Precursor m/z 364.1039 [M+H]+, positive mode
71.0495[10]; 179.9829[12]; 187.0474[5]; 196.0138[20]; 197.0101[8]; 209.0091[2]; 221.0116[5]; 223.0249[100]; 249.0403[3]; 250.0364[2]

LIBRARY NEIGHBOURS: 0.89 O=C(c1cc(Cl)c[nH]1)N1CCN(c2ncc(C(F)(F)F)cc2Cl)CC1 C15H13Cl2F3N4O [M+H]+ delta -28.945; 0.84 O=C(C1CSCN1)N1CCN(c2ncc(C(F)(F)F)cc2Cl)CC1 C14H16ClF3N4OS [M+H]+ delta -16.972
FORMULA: C15H17ClF3N3O2
FRAGMENTS: 249.0403 C10H9ClF3N2+; 223.0249 C8H7ClF3N2+; 187.0474 C8H6F3N2+; 179.9829 C6H2ClF3N+; 71.0495 C4H7O+
SMILES: O=C(C1CCCO1)N1CCN(c2ncc(C(F)(F)F)cc2Cl)CC1
NAME: 1-[3-chloro-5-(trifluoromethyl)pyridin-2-yl]-4-(oxolane-2-carbonyl)piperazine
INSTRUMENT: Bruker timsTOF Pro 2
COLLISION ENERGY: 60 eV
CCS: 179.1
